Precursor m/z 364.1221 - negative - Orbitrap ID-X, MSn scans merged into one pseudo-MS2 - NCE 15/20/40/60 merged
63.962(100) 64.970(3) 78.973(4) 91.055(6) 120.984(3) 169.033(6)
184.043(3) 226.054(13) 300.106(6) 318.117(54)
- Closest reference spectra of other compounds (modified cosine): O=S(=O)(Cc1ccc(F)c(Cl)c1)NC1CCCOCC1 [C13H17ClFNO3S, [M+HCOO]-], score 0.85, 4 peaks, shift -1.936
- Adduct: [M+HCOO]-
- Formula: C17H21NO3S
- Any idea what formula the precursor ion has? C18H22NO5S-
- Mass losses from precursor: CH2O2 (formic acid from the adduct) to 318.117
- Notes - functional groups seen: alcohol, sulfonamide, benzene ring
- Give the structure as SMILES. Cc1cccc(CS(=O)(=O)NCC(O)Cc2ccccc2)c1
